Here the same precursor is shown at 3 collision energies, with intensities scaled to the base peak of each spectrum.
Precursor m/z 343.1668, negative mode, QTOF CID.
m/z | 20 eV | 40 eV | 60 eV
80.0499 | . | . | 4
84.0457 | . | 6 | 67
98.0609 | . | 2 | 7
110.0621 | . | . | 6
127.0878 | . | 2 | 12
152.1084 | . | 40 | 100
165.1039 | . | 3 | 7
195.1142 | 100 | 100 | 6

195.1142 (C10H15N2O2-) rules the low-energy spectrum, and 152.1084 (C9H14NO-) rules the high-energy one.
What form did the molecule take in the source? [M-H]-
Which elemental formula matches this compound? C19H24N2O4
Annotated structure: O=C(NCC(C(=O)O)c1ccccc1)C1CCCN(C(=O)C2CC2)C1
Name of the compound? 3-[(1-cyclopropanecarbonylpiperidin-3-yl)formamido]-2-phenylpropanoic acid
